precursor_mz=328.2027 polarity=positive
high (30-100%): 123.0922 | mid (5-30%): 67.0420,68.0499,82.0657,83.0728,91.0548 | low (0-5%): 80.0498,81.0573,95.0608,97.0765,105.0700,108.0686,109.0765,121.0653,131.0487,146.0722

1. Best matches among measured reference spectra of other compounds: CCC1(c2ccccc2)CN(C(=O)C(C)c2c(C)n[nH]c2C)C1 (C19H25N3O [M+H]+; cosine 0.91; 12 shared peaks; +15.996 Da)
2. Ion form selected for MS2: [M+H]+
3. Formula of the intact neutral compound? C19H25N3O2
4. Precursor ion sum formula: C19H26N3O2+
5. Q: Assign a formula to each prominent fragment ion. 123.0922 C7H11N2+; 83.0728 C5H9N+; 82.0657 C5H8N+
6. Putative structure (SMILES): C1(c2ccccc2OC)CCN(C(=O)C(C)c2c(C)n[nH]c2C)C1
7. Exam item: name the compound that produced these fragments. 2-(3,5-dimethyl-1H-pyrazol-4-yl)-1-[3-(2-methoxyphenyl)pyrrolidin-1-yl]propan-1-one
8. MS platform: Bruker timsTOF Pro 2
9. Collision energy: 60 eV
10. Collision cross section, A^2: 188.8
